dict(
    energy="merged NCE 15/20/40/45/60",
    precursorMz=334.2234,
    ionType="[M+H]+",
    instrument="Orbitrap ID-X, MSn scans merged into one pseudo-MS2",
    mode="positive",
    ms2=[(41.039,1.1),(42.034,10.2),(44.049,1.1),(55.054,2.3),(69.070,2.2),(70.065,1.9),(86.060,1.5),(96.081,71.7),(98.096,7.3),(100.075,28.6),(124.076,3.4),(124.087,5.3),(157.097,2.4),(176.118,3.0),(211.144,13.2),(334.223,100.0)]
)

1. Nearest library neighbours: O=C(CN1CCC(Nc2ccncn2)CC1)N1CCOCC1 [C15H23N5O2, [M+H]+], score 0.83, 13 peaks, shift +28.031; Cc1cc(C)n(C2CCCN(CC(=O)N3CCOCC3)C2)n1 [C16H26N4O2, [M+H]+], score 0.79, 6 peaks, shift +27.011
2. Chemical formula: C17H27N5O2
3. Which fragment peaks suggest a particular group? 100.075 = methylene-morpholinium
4. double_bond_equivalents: 7
5. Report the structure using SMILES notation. Cc1cc(N(C)C2CCN(CC(=O)N3CCOCC3)CC2)ncn1
